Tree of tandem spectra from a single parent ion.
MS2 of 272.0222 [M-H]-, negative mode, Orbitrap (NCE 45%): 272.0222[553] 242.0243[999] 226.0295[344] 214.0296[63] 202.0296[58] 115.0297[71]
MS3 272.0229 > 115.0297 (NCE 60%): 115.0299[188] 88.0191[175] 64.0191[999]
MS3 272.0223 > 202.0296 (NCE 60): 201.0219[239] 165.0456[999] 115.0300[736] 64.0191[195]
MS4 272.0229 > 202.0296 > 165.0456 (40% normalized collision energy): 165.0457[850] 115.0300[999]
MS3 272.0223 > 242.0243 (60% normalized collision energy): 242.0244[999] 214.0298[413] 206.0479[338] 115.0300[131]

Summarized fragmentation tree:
C13H7ClN3O2- -(C6H4ClNO2)-> C7H3N2-
C13H7ClN3O2- -(NO)-> C13H7ClN2O-
Formula	C13H8ClN3O2
Smiles	O=[N+]([O-])c1ccc2nc(-c3ccc(Cl)cc3)[nH]c2c1
